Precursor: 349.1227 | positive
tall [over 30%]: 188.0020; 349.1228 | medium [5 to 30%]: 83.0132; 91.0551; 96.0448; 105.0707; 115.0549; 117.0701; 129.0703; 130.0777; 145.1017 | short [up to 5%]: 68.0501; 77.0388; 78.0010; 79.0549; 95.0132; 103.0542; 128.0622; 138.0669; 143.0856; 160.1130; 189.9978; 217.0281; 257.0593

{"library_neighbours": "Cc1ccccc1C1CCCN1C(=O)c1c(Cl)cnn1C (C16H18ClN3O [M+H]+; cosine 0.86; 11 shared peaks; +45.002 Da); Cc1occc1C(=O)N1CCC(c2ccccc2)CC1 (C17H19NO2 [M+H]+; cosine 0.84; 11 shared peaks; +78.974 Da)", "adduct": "[M+H]+", "neutral_mass": "348.1144", "candidate_formulas": "C17H20N2O4S (+3.0 ppm), C11H21N6O3PS (+6.0 ppm), C22H20O2S (-8.6 ppm); 95 CHNOPSFCl formulas within 10 ppm", "formula": "C17H20N2O4S", "fragments": "188.0020 C6H6NO4S+, 145.1017 C11H13+, 130.0777 C10H10+, 117.0701 C9H9+, 105.0707 C8H9+", "smiles": "CNS(=O)(=O)c1cc(C(=O)N2CCC(c3ccccc3C)C2)co1", "instrument": "Bruker timsTOF Pro 2", "collision_energy": "20/40/60 eV combined", "ccs": "188.1"}
